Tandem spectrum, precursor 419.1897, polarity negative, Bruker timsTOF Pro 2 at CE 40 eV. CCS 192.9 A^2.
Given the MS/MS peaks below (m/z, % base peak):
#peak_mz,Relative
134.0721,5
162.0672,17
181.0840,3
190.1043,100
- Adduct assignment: [M+HCOO]-
- What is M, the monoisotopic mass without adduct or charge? 374.1918
- Molecular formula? C20H24F2N4O
- Assign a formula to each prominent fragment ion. 190.1043 C12H13FN-; 162.0672 C8H8N3O-; 134.0721 C7H8N3-
- Substructures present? amide; benzene ring; aryl fluoride
- Structure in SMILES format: c12nnc(C)n1CC(C(=O)NCC1(c3cccc(F)c3F)CCCC1)CC2
